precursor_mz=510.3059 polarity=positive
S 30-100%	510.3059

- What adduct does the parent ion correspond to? [M+H]+
- Candidate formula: C27H43NO8
- Instrument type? Orbitrap ID-X
- Collision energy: NCE 20
